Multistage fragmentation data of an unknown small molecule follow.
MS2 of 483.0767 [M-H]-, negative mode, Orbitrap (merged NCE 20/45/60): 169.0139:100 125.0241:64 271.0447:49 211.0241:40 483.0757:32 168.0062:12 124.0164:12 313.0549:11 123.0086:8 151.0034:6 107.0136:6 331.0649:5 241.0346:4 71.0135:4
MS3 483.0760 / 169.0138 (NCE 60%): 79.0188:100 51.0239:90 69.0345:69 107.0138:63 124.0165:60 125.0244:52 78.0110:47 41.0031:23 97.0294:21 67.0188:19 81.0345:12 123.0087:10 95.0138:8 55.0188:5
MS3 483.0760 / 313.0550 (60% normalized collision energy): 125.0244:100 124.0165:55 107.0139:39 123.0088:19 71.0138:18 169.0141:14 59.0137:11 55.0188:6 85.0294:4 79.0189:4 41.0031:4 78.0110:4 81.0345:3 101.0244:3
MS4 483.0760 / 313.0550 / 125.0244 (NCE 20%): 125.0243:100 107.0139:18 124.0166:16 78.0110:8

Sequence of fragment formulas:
C20H19O14-, minus C13H14O9 gives C7H5O5-
C20H19O14-, minus C7H6O5 gives C13H13O9-, minus C7H8O6 gives C6H5O3-
Q: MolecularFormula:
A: C20H20O14
Q: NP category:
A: Shikimates and Phenylpropanoids > Phenolic acids (C6-C1)
Q: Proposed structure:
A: O=C(OCC1OC(OC(=O)c2cc(O)c(O)c(O)c2)C(O)C(O)C1O)c1cc(O)c(O)c(O)c1
Q: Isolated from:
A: Phyllanthus emblica, Terminalia chebula, Vachellia tortilis, Vachellia nilotica, among others
